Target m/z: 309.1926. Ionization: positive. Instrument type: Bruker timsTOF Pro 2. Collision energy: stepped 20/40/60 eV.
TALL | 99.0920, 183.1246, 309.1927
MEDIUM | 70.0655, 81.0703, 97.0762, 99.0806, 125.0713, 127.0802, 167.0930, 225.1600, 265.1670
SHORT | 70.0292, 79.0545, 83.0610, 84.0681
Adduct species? [M+H]+. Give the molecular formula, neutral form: C15H24N4O3. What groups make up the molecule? amide; tertiary amine; piperazine. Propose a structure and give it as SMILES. Cc1nc(CN2CCN(C(=O)C3CCCOC3C)CC2)no1.
